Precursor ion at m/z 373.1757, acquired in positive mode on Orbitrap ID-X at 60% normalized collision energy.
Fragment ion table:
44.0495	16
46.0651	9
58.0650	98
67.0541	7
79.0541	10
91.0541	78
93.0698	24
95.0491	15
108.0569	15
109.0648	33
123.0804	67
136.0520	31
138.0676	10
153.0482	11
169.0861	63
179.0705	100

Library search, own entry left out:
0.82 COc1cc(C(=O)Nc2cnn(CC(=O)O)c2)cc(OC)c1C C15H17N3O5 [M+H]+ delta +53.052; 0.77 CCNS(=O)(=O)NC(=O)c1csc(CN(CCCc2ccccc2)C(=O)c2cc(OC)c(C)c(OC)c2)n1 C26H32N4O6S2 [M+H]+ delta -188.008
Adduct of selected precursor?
[M+H]+
MONOISOTOPIC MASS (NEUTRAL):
372.1685
Best-fit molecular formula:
C20H24N2O5
Looking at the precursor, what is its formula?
C20H25N2O5+
Functional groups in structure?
amide; methoxy; benzene ring
Top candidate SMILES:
CN(C)C(=O)COc1cccc(NC(=O)c2cc(OC)c(C)c(OC)c2)c1
